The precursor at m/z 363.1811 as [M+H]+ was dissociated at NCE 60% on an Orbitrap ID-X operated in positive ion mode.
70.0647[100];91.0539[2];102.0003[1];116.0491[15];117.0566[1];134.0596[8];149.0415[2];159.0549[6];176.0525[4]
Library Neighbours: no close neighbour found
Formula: C21H22N4O2
Fragments: 134.0596 C8H8NO+; 116.0491 C8H6N+; 70.0647 C4H8N+
Groups: urea, benzene ring, pyrrolidine
Smiles: Cc1ccc(NC(=O)N2CCCC2c2nc(-c3ccccc3C)no2)cc1
